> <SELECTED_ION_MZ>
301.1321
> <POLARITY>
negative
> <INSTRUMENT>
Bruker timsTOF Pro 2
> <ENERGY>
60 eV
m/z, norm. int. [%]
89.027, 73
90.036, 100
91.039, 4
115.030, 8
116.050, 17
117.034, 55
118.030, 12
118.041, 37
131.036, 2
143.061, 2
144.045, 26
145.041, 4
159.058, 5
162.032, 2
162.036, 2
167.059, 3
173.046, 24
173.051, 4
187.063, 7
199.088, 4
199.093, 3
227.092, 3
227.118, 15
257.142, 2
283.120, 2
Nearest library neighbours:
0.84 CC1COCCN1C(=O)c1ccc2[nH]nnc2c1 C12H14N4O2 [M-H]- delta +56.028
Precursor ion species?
[M-H]-
What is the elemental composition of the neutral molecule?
C15H18N4O3
Annotate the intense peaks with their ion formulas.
187.063 C9H7N4O-; 173.046 C8H5N4O-; 118.041 C6H4N3-; 90.036 C6H4N-
Which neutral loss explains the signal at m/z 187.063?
C6H10O2
Putative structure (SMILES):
c12ccc(C(=O)N3CCCCC3CCC(=O)O)cc1nn[nH]2
Chemical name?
3-[1-(1H-1,2,3-benzotriazole-5-carbonyl)piperidin-2-yl]propanoic acid
